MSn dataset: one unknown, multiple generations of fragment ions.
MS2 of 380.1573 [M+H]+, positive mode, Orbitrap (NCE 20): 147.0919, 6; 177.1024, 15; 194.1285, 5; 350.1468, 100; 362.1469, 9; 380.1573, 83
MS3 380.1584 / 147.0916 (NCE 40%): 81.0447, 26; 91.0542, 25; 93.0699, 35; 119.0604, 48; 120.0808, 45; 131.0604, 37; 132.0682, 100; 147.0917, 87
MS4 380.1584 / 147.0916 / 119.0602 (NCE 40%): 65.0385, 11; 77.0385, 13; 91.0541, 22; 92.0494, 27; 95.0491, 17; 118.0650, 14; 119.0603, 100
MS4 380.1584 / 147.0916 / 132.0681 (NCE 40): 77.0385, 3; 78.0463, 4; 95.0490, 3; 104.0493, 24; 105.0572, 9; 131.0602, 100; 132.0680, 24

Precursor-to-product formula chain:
C19H21F3N3O2+, minus C10H10F3NO2 gives C9H11N2+, minus C2H4 gives C7H7N2+
C19H21F3N3O2+, minus C10H10F3NO2 gives C9H11N2+, minus CH3 gives C8H8N2+
{"formula": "C19H20F3N3O2", "smiles": "O=C(Cc1ccc(C(F)(F)F)cc1)N1CCc2[nH]cnc2C12CCOCC2"}
